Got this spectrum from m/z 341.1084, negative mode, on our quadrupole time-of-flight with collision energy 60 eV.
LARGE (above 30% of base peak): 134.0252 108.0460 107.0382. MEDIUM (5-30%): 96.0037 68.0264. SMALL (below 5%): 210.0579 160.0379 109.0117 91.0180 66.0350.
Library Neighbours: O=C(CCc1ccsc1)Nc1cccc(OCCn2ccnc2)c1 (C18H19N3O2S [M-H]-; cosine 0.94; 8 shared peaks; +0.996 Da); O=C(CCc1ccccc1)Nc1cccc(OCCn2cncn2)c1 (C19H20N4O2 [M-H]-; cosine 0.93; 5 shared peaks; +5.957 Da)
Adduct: [M-H]-
Candidate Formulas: C9H20ClFN8OS (+1.0 ppm), C17H18N4O2S (+1.8 ppm), C9H14F4N8O2 (-5.6 ppm), C10H15FN10OS (+6.3 ppm), C15H17F3N4S (+9.0 ppm); 78 CHNOPSFCl formulas within 10 ppm
Formula: C17H18N4O2S
Precursor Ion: C17H17N4O2S-
Groups: amide, benzene ring, thiophene
Smiles: O=C(CCc1ccsc1)Nc1cccc(OCCn2cncn2)c1
